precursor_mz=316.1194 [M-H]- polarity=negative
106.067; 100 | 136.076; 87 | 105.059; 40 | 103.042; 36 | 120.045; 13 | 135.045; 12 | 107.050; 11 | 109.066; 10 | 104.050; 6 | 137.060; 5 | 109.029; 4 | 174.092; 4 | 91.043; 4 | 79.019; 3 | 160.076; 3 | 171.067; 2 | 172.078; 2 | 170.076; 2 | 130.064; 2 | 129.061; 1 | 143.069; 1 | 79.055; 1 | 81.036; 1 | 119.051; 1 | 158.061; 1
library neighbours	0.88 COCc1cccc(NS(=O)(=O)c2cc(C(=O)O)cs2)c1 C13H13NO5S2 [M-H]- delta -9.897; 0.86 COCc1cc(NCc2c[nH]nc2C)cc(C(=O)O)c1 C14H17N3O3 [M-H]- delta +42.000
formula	C17H19NO5
groups	carboxylic acid, amide, methoxy, benzene ring, furan
smiles	CCc1oc(C(=O)Nc2cc(COC)cc(C(=O)O)c2)cc1C
instrument	Bruker timsTOF Pro 2
collision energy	60 eV
ccs	192.1
